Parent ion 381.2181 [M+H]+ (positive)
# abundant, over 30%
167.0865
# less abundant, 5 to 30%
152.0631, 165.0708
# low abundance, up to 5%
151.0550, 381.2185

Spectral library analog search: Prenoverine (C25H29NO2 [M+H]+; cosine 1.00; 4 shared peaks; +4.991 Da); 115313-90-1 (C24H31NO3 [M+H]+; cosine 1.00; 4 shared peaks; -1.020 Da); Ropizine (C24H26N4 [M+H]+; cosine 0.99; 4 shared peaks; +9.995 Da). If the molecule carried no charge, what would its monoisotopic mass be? 380.2100. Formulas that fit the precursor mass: C23H28N2O3 (+2.2 ppm), C13H26F6N6 (-3.9 ppm), C11H25F5N8O (+9.7 ppm); 53 CHNOPSFCl formulas within 10 ppm. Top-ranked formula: C23H28N2O3. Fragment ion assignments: 167.0865 C13H11+; 165.0708 C13H9+. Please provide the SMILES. COC(=O)C1CCN(C(=O)CN(C)C(c2ccccc2)c2ccccc2)CC1. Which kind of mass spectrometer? Bruker timsTOF Pro 2. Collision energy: 20/40/60 eV combined. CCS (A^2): 193.9.
